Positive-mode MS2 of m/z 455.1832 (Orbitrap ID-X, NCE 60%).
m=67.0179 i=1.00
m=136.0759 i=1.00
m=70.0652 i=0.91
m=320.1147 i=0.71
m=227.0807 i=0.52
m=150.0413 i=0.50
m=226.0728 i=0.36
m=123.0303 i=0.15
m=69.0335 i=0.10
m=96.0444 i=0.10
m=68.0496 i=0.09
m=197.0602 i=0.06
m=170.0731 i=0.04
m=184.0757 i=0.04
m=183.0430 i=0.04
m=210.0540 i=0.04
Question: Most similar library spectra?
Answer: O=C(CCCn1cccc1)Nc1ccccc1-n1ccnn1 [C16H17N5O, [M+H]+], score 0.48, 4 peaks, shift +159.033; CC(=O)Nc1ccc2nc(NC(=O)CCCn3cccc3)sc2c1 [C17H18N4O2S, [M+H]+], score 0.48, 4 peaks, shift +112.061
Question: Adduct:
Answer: [M+H]+
Question: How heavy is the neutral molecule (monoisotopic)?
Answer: 454.1753
Question: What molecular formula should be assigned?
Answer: C25H22N6O3
Question: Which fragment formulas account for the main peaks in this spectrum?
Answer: 320.1147 C17H14N5O2+, 150.0413 C5H4N5O+, 136.0759 C8H10NO+, 70.0652 C4H8N+, 67.0179 C4H3O+
Question: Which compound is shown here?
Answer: Tirabrutinib
Question: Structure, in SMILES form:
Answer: CC#CC(=O)N1CCC(n2c(=O)n(-c3ccc(Oc4ccccc4)cc3)c3c(N)ncnc32)C1
